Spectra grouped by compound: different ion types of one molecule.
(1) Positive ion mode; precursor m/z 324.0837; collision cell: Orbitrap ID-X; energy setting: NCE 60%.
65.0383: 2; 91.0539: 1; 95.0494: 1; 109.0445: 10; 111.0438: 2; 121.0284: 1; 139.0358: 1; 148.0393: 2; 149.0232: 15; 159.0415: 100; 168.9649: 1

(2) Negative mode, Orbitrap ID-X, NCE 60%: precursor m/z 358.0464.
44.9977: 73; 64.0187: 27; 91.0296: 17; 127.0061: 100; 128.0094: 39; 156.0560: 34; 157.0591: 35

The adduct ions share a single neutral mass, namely 323.0764 from 324.0837 as [M+H]+, 323.0770 from 358.0464 as [M+Cl]-.
Molecular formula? C16H12F3NO3
MS2 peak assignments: from the [M+Cl]- precursor, 127.0061 C8HNO-; 44.9977 CHO2-
Proposed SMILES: O=C(NCc1cccc(C(F)(F)F)c1)c1ccc2c(c1)OCO2
